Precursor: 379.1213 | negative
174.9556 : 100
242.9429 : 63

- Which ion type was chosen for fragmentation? [M+Cl]-
- Uncharged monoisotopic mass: 344.1525
- Candidate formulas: C14H24N4O4S (+0.2 ppm), C22H20N2O2 (-1.7 ppm), C14H22ClFN6O (-2.5 ppm), C9H19F3N8O3 (-3.8 ppm); 30 CHNOPSFCl formulas within 5 ppm
- Give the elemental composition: C22H20N2O2
- Write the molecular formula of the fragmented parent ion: C22H20ClN2O2-
- Instrument: Orbitrap ID-X
- Energy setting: NCE 15
